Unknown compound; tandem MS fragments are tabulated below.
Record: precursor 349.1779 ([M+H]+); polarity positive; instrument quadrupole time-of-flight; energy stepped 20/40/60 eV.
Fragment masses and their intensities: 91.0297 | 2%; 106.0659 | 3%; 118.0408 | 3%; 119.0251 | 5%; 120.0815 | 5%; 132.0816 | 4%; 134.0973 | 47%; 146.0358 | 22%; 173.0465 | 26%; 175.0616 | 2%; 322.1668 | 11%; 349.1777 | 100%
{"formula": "C19H20N6O", "smiles": "Cc1ccc(C2CCN(C(=O)c3ccc(-n4cncn4)nc3)CC2)cn1"}
